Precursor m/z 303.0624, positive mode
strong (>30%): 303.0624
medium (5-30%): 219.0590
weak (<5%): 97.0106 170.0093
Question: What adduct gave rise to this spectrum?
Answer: [M+H]+
Question: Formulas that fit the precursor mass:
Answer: C15H14N2OS2 (+1.2 ppm), C12H15O7P (-1.4 ppm), C8H12F2N2O8 (-3.5 ppm), C13H19O2PS2 (-4.3 ppm); 34 CHNOPSFCl formulas within 5 ppm
Question: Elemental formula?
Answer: C15H14N2OS2
Question: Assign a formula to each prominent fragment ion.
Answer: 219.0590 C11H11N2OS+
Question: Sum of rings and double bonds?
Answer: 10
Question: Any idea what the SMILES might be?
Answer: O(C)c1ccccc1Nc1nc(Cc2ccsc2)cs1
Question: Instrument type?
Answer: Orbitrap ID-X
Question: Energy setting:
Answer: NCE 20%
